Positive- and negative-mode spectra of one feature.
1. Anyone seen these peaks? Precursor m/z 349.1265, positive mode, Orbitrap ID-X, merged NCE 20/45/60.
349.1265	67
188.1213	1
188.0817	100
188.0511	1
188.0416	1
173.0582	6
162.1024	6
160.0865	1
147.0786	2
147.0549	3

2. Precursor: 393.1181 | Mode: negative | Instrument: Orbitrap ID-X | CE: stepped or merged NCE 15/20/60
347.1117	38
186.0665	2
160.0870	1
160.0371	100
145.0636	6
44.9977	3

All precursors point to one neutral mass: 348.1192 from 349.1265 as [M+H]+, 348.1199 from 393.1181 as [M+HCOO]-.
Based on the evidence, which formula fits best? C17H15F3N4O
Label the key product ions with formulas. from the [M+HCOO]- precursor, 347.1117 C17H14F3N4O-
Suggested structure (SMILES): Cc1nc2cc(NC(=O)Nc3cccc(C(F)(F)F)c3)ccc2n1C
